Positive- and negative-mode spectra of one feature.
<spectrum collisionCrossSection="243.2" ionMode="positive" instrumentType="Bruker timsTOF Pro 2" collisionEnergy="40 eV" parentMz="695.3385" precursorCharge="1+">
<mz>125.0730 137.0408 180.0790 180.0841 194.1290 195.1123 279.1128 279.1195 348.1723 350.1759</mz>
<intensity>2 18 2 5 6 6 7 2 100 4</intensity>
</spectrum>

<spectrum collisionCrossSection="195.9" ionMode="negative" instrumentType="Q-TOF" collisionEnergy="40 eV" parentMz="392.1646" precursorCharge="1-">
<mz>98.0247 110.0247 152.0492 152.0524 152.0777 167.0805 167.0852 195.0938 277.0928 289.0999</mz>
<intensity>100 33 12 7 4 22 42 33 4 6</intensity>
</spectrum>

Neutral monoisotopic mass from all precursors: 347.1656 from 695.3385 as [2M+H]+, 347.1664 from 392.1646 as [M+HCOO]-.
Proposed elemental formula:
C18H22FN3O3
Exercise: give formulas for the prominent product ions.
from the [2M+H]+ precursor, 348.1723 C18H23FN3O3+, 195.1123 C10H15N2O2+, 194.1290 C10H16N3O+
Molecular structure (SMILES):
Cc1ccc(C(=O)NCCNC(=O)C2CC(=O)N(C3CC3)C2)cc1F
